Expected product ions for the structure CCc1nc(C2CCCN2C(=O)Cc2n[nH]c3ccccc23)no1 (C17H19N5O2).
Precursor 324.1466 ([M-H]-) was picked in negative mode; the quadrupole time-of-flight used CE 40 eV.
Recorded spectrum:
|Mass|rel_int|Annotation|
|:-:|:-:|:-:|
|97.041|100|C4H5N2O-|
|131.061|27|C8H7N2-|
|157.041|13|C9H5N2O-|
|101.040|7||
|129.045|7|C8H5N2-|
|226.099|5|C13H12N3O-|
|117.046|3|C7H5N2-|
Ion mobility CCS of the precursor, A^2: 177.0
